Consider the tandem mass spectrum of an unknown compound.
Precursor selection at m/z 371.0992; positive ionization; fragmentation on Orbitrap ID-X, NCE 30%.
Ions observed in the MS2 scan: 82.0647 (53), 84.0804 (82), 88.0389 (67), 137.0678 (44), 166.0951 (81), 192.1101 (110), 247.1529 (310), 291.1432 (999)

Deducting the [M+Na]+ adduct from the precursor gives 371.0992 - 22.9892 = 348.1100 Da.
Of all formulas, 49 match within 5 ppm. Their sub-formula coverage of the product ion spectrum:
C10H22F2N4O3S2 -0.5 ppm, 97%
C12H20N4O6S -1.1 ppm, 100%
C11H26FN2O3PS2 -1.9 ppm, 75%
Most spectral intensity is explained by C12H20N4O6S; it sits at -1.1 ppm with RDBE 5.
Fragment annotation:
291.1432 C12H20N4NaO3+, loss of sulfur trioxide (O3S)
247.1529 C11H20N4NaO+, loss of CO5S
192.1101 C8H15N3NaO+, loss of C4H5NO5S
84.0804 C5H10N+, loss of C7H10N3NaO6S; tetrahydropyridinium (piperidine type)
82.0647 C5H8N+, loss of C7H12N3NaO6S
Matched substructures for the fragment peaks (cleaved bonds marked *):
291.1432 *ON1C(=O)N2CC1CCC2C(=O)NC1CCNCC1
84.0804 *C1CCNCC1
82.0647 *C1CCNCC1
Here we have Relebactam, C12H20N4O6S, whose SMILES is O=C(NC1CCNCC1)C1CCC2CN1C(=O)N2OS(=O)(=O)O.
So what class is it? Organic acids and derivatives > Carboxylic acids and derivatives
